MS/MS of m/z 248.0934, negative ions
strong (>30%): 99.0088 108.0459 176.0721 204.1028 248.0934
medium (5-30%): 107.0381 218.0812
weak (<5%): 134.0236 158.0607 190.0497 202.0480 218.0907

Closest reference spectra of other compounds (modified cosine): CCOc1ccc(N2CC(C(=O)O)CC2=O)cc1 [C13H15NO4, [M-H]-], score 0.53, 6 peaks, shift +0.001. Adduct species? [M-H]-. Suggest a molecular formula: C13H15NO4. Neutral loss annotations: CO2 (carbon dioxide) to 204.1028. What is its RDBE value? 7. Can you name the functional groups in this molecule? carboxylic acid; lactam; benzene ring. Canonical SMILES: CCOc1ccccc1N1CC(C(=O)O)CC1=O. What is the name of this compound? 1-(2-ethoxyphenyl)-5-oxopyrrolidine-3-carboxylic acid. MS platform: Bruker timsTOF Pro 2. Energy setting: 20 eV. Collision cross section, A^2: 159.2.
